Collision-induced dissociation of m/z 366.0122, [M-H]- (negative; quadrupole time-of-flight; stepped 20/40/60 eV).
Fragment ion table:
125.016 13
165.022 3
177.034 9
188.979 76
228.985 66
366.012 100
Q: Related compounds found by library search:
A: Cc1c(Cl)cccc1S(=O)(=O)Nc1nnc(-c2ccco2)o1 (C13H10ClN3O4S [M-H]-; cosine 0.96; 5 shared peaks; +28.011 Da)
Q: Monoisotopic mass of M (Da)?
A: 367.0194
Q: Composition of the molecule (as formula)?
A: C15H11ClFN3O3S
Q: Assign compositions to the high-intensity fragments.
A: 188.979 C7H6ClO2S-, 125.016 C7H6Cl-
Q: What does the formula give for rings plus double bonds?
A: 11
Q: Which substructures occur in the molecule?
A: sulfonamide, benzene ring, aryl fluoride, aryl chloride
Q: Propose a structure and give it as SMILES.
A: o1c(NS(=O)(=O)c2ccc(C)c(Cl)c2)nnc1-c1ccc(F)cc1
